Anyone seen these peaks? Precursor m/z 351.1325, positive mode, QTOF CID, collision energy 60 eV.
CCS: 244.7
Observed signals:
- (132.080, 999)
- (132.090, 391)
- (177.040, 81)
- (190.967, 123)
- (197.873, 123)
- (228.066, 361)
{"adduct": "[M+Na]+", "neutral_mass": "328.1423", "precursor_ion": "C18H20N2NaO4+", "fragments": "228.066 C13H10NO3+; 132.080 C9H10N+", "formula": "C18H20N2O4", "rdbe": "10", "groups": "carboxylic acid, amide, lactam, benzene ring, pyrrolidine", "smiles": "O=C(O)C1CC2CCC1N2C(=O)CN1C(=O)CCc2ccccc21"}
